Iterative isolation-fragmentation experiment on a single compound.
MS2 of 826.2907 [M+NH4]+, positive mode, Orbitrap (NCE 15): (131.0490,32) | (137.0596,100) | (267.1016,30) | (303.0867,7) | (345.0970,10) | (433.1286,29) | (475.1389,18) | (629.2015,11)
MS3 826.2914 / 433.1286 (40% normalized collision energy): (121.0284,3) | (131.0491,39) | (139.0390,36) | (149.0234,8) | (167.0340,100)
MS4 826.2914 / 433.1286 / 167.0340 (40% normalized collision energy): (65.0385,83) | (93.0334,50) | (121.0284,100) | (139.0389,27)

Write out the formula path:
C41H48NO17+, minus C16H27NO10 gives C25H21O7+
Question: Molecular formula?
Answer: C41H44O17
Question: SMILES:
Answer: O=C(C=Cc1ccccc1)OCC=C1C(OC2OC(CO)C(O)C(O)C2O)OC=C(C(=O)OCCc2ccc(O)c(O)c2)C1CC(=O)OCCc1ccc(O)c(O)c1
